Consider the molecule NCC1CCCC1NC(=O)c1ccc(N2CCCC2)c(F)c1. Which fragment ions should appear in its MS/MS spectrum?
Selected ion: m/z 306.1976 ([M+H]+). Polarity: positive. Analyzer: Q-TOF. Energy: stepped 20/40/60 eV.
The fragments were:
x:122.041 int:0.07 id:C7H5FN+, x:164.088 int:0.20 id:C10H11FN+, x:192.083 int:1.00 id:C11H11FNO+, x:289.172 int:0.28 id:C17H22FN2O+, x:306.198 int:0.13 id:C17H25FN3O+
